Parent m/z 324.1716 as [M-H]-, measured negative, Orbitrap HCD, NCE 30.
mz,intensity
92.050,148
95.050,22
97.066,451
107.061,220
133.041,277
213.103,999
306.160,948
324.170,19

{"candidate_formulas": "C19H23N3O2 (-0.5 ppm), C9H21F2N9O2 (+0.8 ppm), C10H25FN7O2P (-0.8 ppm), C12H23N9S (-2.6 ppm); 13 CHNOPSFCl formulas within 5 ppm", "formula": "C19H23N3O2", "neutral_losses": "H2O (water) to 306.160", "class": "Benzenoids > Benzene and substituted derivatives > Anilides", "smiles": "Nc1ccccc1NC(=O)CCCCCC(=O)Nc1ccccc1"}
